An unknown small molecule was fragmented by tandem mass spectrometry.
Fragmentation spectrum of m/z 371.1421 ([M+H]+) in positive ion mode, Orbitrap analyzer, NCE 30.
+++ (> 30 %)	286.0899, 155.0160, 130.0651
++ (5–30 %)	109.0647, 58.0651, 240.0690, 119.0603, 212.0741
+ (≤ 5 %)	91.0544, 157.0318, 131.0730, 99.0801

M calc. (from [M+H]+): 371.1421 - 1.0073 = 370.1348 Da
Considering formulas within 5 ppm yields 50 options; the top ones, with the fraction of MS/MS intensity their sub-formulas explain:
C20H22N2O3S -0.8 ppm, 100%
C18H16F2N6O -1.5 ppm, 100%
C14H23N6O2PS +2.0 ppm, 97%
C13H16F6N6 +2.1 ppm, 92%
C13H19FN8O2S +3.4 ppm, 97%
Fragment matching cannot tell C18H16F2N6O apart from C20H22N2O3S; the correct formula is C20H22N2O3S (-0.8 ppm, RDBE 11).
Peak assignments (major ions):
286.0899 C16H16NO2S+, loss of C4H7NO
240.0690 C11H14NO3S+, loss of C9H9N
212.0741 C10H14NO2S+, loss of C10H9NO
155.0160 C7H7O2S+, loss of C13H16N2O
130.0651 C9H8N+, loss of C11H15NO3S
119.0603 C7H7N2+, loss of C13H16O3S
91.0544 C7H7+, loss of C13H16N2O3S; benzyl/tropylium
58.0651 C3H8N+, loss of C17H15NO3S
Fragment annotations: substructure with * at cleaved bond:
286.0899 *C1Cc2ccccc2CN1S(=O)(=O)c1ccc(C)cc1
155.0160 *S(=O)(=O)c1ccc(C)cc1
130.0651 *C1Cc2ccccc2CN1*
91.0544 *c1ccc(C)cc1
What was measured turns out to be C1CCN1C(=O)C1Cc2ccccc2CN1S(=O)(=O)c1ccc(C)cc1, i.e. C20H22N2O3S.
